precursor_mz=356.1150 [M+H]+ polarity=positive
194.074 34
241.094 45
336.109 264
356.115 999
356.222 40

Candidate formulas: C11H21F4NO5S (+0.2 ppm), C17H22FNO2S2 (+0.4 ppm), C15H16F3N5S (-0.4 ppm), C11H15FN9O2P (+1.9 ppm), C15H14ClN9 (+4.7 ppm); 43 CHNOPSFCl formulas within 5 ppm. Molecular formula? C15H16F3N5S. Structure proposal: Cc1nnc(N2CCC3CN(c4ccc(C(F)(F)F)cn4)CC32)s1. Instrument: Orbitrap ID-X. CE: 20% (normalized).
